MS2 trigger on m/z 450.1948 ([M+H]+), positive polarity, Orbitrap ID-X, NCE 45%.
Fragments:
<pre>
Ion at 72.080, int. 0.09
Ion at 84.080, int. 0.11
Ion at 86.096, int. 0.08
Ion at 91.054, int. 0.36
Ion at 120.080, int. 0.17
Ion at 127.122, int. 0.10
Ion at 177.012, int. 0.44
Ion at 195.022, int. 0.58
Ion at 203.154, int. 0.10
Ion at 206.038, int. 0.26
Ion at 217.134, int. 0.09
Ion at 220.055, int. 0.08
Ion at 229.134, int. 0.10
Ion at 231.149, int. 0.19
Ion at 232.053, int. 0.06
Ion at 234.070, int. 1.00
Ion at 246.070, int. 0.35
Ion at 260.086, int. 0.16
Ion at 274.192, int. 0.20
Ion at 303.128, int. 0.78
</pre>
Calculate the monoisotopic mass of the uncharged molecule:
449.1885
Write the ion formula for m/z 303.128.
C15H19N4OS+
Identify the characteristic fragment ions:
91.054 = benzyl/tropylium
Candidate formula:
C24H27N5O2S
Rings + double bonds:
14
Identify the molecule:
1-BENZYL-3-{4-[3-(THIOPHEN-2-YL)-1H-PYRAZOLE-5-CARBONYL]-1,4-DIAZEPAN-1-YL}PYRROLIDIN-2-ONE
Molecular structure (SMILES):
O=C(c1cc(-c2cccs2)[nH]n1)N1CCCN(C2CCN(Cc3ccccc3)C2=O)CC1
